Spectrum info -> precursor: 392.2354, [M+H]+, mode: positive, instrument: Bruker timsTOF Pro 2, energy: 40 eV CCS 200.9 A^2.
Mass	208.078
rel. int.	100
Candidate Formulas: C21H30FN3O3 (+2.6 ppm), C21H33N3O2S (-3.1 ppm), C17H26FN9O (+9.4 ppm); 45 CHNOPSFCl formulas within 10 ppm
Formula: C21H30FN3O3
Fragments: 208.078 C11H11FNO2+
Rdbe: 8
Smiles: CC(C)N(C)C(=O)C1CCN(C(=O)c2ccc(N3CCOCC3)c(F)c2)CC1
Name: 1-[3-fluoro-4-(morpholin-4-yl)benzoyl]-N-methyl-N-(propan-2-yl)piperidine-4-carboxamide
